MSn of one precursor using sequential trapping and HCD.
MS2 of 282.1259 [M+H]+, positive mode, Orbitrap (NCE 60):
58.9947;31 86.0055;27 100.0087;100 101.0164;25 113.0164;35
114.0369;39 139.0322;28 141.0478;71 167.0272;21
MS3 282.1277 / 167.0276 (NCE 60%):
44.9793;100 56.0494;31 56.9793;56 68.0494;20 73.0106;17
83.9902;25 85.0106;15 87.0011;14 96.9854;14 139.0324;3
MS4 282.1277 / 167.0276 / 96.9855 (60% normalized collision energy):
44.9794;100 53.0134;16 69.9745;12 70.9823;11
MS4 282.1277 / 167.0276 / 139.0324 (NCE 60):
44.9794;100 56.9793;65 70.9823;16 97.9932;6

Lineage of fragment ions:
C13H20N3O2S+, minus C6H13NO gives C7H7N2OS+, minus C4H6O gives C3HN2S+
C13H20N3O2S+, minus C6H13NO gives C7H7N2OS+, minus CO gives C6H7N2S+
- Neutral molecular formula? C13H19N3O2S
- Can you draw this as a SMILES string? CC(NC(=O)c1cnc(NC2CC2)s1)C1CCOC1
